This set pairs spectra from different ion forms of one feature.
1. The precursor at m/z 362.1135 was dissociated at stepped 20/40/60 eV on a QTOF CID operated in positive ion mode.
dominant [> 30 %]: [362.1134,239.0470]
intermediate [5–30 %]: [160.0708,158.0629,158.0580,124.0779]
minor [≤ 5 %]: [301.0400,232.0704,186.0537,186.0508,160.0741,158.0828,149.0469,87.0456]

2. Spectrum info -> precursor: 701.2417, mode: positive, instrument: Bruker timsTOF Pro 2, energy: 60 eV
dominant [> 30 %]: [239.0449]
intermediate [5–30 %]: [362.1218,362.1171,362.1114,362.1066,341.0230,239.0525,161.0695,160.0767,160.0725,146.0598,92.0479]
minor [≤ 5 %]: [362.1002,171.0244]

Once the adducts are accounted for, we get 339.1243 from 362.1135 as [M+Na]+, 339.1262 from 701.2417 as [2M+Na]+.
1. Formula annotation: C15H21N3O4S
2. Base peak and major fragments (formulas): from the [2M+Na]+ precursor, 161.0695 C7H10N2NaO+; 160.0725 C8H11NNaO+; 92.0479 C4H7NNa+
3. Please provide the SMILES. Cc1noc(C)c1C(C)NS(=O)(=O)N1CCCC1c1ccco1
